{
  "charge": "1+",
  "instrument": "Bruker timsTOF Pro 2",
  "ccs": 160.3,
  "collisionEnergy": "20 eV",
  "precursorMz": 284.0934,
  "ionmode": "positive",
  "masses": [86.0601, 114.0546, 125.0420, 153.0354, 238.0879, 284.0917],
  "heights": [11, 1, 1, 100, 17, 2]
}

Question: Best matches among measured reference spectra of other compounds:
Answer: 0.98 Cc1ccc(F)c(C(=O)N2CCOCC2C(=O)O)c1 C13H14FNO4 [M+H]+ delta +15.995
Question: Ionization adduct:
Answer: [M+H]+
Question: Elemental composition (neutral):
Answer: C13H14FNO5
Question: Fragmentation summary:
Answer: 238.0879 C12H13FNO3+, 153.0354 C8H6FO2+, 86.0601 C4H8NO+
Question: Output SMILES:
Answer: O1CCC(NC(=O)c2ccc(F)c(OC)c2)C1C(=O)O
